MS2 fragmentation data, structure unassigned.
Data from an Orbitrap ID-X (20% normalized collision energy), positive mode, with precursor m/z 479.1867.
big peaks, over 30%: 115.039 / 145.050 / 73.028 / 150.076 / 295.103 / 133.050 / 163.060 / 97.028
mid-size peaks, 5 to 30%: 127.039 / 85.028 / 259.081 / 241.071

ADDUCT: [M+NH4]+
PRECURSOR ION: C19H31N2O12+
FORMULA: C19H27NO12
RDBE: 7
NP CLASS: Shikimates and Phenylpropanoids > Phenylethanoids (C6-C2)
SMILES: O=[N+]([O-])CCc1ccc(OC2OC(COC3OCC(O)C(O)C3O)C(O)C(O)C2O)cc1
NAME: Thalictricoside
